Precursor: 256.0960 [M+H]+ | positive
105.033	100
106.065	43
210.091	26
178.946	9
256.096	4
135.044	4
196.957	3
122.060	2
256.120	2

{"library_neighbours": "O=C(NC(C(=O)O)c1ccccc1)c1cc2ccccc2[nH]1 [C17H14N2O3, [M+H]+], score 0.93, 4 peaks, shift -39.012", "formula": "C15H13NO3", "fragments": "210.091 C14H12NO+; 135.044 C8H7O2+; 106.065 C7H8N+; 105.033 C7H5O+", "class": "Benzenoids > Benzene and substituted derivatives > Benzoic acids and derivatives", "smiles": "O=C(NC(C(=O)O)c1ccccc1)c1ccccc1", "name": "2-Benzamido-2-phenylacetic acid", "instrument": "Orbitrap ID-X", "collision_energy": "NCE 15"}
